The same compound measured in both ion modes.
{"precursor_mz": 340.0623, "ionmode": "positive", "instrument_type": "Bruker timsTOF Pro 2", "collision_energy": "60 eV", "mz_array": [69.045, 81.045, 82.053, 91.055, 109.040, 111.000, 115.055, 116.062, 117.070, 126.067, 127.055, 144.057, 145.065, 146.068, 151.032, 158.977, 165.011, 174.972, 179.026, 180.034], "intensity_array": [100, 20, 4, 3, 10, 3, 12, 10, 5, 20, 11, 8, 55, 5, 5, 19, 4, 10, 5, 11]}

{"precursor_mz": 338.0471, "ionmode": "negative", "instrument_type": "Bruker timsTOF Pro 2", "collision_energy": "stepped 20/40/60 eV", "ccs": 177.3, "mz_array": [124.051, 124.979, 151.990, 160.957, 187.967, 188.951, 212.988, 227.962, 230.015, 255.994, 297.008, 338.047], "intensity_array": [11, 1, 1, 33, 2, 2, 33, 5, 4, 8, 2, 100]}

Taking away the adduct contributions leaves 339.0550 from 340.0623 as [M+H]+, 339.0544 from 338.0471 as [M-H]-.
formula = C15H15Cl2N3O2
fragments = from the [M+H]+ precursor, 158.977 C7H5Cl2+, 145.065 C10H9O+, 126.067 C5H8N3O+, 81.045 C4H5N2+, 69.045 C3H5N2+
smiles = O=C(Cn1ccnc1)NC1CCCOc2c1ccc(Cl)c2Cl
name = N-(8,9-dichloro-2,3,4,5-tetrahydro-1-benzoxepin-5-yl)-2-(1H-imidazol-1-yl)acetamide
